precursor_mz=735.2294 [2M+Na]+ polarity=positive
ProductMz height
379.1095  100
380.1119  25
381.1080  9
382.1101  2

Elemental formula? C19H20N2O3S
Instrument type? Bruker timsTOF Pro 2
Collision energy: 20/40/60 eV combined
CCS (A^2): 258.5
